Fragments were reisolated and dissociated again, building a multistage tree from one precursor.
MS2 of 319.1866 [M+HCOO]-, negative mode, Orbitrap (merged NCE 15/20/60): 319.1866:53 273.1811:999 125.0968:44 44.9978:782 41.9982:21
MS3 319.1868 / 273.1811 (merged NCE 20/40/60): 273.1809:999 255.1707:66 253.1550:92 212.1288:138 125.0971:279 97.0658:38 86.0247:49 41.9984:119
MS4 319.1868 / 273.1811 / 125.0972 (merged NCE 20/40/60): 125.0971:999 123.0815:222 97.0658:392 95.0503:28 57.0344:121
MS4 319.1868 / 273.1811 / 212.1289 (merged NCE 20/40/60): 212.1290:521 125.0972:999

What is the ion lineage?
C14H27N2O6-, minus CH2O2 gives C13H25N2O4-, minus C5H12N2O3 gives C8H13O-
C14H27N2O6-, minus CH2O2 gives C13H25N2O4-, minus C2H7NO gives C11H18NO3-
Formula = C13H26N2O4
Class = Organonitrogen compounds / Amines
Name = Adelmidrol
Smiles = O=C(CCCCCCCC(=O)NCCO)NCCO
